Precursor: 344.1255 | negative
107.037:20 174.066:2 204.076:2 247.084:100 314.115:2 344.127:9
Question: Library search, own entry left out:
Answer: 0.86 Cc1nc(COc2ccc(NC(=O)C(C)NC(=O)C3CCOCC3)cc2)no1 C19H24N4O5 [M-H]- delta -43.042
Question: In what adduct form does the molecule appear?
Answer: [M-H]-
Question: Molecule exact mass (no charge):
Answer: 345.1325
Question: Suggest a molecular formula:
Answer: C17H19N3O5
Question: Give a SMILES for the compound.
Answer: Cc1nc(COc2ccc(NC(=O)C3(C(=O)O)CC3(C)C)cc2)no1
Question: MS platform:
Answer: Bruker timsTOF Pro 2
Question: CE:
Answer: 20 eV
Question: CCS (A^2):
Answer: 194.6
